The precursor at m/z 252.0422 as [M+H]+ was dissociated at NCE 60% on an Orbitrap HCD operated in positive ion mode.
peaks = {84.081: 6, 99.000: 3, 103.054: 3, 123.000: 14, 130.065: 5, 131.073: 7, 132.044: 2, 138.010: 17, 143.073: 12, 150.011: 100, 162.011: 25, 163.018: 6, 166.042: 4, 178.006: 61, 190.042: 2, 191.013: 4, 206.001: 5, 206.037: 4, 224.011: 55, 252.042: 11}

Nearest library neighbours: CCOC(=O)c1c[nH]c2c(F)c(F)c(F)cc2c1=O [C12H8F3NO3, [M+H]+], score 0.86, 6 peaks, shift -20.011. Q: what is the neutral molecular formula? C12H10ClNO3. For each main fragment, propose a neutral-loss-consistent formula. 224.011 C10H7ClNO3+; 178.006 C9H5ClNO+; 162.011 C9H5ClN+; 150.011 C8H5ClN+; 143.073 C10H9N+. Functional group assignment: carboxylic acid; benzene ring; pyridine; aryl chloride. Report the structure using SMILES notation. CCn1cc(C(=O)O)c(=O)c2cc(Cl)ccc21.
